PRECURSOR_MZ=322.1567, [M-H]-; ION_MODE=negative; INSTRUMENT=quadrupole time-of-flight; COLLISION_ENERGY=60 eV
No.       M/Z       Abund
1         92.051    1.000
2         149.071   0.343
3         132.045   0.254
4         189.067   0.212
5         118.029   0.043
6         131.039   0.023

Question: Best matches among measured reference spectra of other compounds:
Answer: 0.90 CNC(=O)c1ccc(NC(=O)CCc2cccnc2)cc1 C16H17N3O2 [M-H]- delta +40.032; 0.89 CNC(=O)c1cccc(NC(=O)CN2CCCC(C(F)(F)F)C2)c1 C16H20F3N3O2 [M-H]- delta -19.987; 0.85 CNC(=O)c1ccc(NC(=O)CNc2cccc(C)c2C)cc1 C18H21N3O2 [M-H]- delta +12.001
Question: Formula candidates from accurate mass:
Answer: C19H21N3O2 (+1.9 ppm), C11H22F5N3O2 (+2.3 ppm), C9H22FN9OS (-3.8 ppm); 27 CHNOPSFCl formulas within 10 ppm
Question: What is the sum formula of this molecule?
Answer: C19H21N3O2
Question: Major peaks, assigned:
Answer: 149.071 C8H9N2O-, 132.045 C8H6NO-, 92.051 C6H6N-
Question: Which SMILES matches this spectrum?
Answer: CNC(=O)c1cccc(NC(=O)CN2c3ccccc3CC2C)c1
